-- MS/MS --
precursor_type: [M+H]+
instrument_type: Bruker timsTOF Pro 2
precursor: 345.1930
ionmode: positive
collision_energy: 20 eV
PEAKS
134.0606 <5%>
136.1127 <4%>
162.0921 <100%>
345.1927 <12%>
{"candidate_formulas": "C16H29N2O4P (-2.2 ppm), C18H24N4O3 (+2.6 ppm), C15H28ClF3N2O (+4.4 ppm); 42 CHNOPSFCl formulas within 10 ppm", "formula": "C18H24N4O3", "fragments": "162.0921 C10H12NO+; 136.1127 C9H14N+; 134.0606 C8H8NO+", "groups": "amide, pyrazole", "smiles": "Cn1cc(OC2COCC2NC(=O)c2ccn(C)c2C2CCC2)cn1"}
